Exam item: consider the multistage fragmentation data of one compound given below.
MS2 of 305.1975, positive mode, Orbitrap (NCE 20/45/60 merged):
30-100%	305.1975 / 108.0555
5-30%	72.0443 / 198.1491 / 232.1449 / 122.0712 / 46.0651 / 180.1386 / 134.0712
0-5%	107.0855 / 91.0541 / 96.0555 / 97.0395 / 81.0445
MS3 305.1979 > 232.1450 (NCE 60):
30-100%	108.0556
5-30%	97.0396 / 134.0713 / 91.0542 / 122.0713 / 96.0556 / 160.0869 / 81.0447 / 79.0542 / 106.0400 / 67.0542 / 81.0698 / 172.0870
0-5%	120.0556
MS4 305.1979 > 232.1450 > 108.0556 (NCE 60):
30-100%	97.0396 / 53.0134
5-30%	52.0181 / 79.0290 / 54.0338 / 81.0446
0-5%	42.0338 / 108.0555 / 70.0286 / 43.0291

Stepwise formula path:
C16H25N4O2+ -(C3H7NO)-> C13H18N3O+ -(C8H12O)-> C5H6N3+
Which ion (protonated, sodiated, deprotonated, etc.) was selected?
[M+H]+
Molecular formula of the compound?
C16H24N4O2
Resolved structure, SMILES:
CN(C)C(=O)C1CCC(C2CCN(c3ncccn3)CC2)O1
